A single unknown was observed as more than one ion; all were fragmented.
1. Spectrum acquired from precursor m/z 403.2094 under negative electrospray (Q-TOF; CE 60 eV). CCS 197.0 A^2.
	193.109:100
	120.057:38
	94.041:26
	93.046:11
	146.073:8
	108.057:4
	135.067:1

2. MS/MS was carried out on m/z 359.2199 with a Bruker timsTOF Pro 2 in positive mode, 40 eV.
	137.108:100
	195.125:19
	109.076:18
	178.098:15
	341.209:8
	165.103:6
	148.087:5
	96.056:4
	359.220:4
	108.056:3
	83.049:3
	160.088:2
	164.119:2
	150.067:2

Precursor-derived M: 358.2112 from 403.2094 as [M+HCOO]-, 358.2126 from 359.2199 as [M+H]+.
Question: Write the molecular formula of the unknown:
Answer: C18H26N6O2
Question: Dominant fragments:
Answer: from the [M+HCOO]- precursor, 193.109 C9H13N4O-, 146.073 C8H8N3-, 120.057 C6H6N3-, 94.041 C4H4N3-, 93.046 C5H5N2-
Question: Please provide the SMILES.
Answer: CCn1nc(C)c(CC(=O)NC2CCOCC2Nc2ccncn2)c1C
